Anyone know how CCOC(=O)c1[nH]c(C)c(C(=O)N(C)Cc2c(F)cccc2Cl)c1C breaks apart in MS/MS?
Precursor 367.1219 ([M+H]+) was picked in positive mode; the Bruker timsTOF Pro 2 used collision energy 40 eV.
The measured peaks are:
143.0063   1000 [C7H5ClF+] / 148.0400   309 / 321.0821   106 [C16H15ClFN2O2+] / 264.0590   43 [C14H12ClFNO+] / 161.0718   30 / 236.0642   23
Collision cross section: 184.4
